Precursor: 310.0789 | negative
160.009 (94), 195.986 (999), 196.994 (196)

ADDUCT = [M-H]-
CANDIDATE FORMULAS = C14H18ClN3OS (+0.9 ppm), C20H10FN3 (+1.0 ppm), C11H16ClF2N3O3 (+4.3 ppm); 26 CHNOPSFCl formulas within 5 ppm
FORMULA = C14H18ClN3OS
PRECURSOR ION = C14H17ClN3OS-
SMILES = Cc1cc(Cl)cc2sc(NCCN3CCOCC3)nc12
INSTRUMENT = Orbitrap ID-X
COLLISION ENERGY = 60% (normalized)
